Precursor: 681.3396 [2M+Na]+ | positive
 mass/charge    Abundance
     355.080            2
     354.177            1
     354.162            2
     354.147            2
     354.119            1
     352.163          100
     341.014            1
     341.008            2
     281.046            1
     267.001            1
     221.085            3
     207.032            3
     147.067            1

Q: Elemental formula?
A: C18H23N3O3
Q: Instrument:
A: Bruker timsTOF Pro 2
Q: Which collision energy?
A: 20/40/60 eV combined
Q: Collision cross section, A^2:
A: 241.6
